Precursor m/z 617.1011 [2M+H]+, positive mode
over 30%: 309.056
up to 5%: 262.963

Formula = C15H14Cl2N2O
Instrument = Bruker timsTOF Pro 2
Collision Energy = 20 eV
Ccs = 236.7
